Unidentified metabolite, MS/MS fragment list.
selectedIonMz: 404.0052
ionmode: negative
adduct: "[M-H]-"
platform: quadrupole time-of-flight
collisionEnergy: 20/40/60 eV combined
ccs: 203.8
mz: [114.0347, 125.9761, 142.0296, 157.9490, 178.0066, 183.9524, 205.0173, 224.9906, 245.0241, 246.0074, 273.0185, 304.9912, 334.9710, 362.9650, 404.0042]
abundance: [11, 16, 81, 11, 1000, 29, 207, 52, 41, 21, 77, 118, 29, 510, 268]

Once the [M-H]- adduct is accounted for, M = 404.0052 + 1.0073 = 405.0125 Da.
Elemental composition C16H12ClN5O2S2 (+0.9 ppm, RDBE 13), picked from 229 formulas within 10 ppm.
Diagnostic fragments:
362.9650 C13H6ClN5O2S2-, loss of C3H5
205.0173 C10H6ClN2O-, loss of C6H5N3OS2
Fragment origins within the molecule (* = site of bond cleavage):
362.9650 *Sc1nnc(NC(=O)c2nn(-c3cccc(Cl)c3)ccc2=O)s1
205.0173 *c1nn(-c2cccc(Cl)c2)ccc1=O
The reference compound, C=CCSc1nnc(NC(=O)c2nn(-c3cccc(Cl)c3)ccc2=O)s1, has the formula C16H12ClN5O2S2.
